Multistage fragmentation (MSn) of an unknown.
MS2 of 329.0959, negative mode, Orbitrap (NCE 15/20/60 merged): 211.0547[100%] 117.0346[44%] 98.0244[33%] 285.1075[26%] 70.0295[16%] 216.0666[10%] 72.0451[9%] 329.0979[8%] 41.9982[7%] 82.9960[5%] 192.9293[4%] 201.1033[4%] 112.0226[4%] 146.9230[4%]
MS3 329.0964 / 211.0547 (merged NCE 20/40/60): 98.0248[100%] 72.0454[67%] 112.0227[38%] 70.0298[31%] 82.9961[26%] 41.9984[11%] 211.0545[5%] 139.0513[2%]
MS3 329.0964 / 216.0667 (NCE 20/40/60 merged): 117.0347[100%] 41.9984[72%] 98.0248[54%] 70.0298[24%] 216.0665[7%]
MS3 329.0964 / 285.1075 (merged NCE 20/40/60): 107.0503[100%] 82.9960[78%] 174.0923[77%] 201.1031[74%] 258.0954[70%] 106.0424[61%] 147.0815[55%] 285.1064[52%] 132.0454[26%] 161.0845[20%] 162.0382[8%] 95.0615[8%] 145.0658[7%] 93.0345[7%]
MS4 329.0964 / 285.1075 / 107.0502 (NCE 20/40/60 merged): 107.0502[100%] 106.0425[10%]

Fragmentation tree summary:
C17H17N2O3S-, minus C8H6O gives C9H11N2O2S-
C17H17N2O3S-, minus C5H7NS gives C12H10NO3-
C17H17N2O3S-, minus CO2 gives C16H17N2OS-
ADDUCT	[M-H]-
FORMULA	C17H18N2O3S
SMILES	CC(O)(CNC(=O)NCc1cccs1)c1cc2ccccc2o1
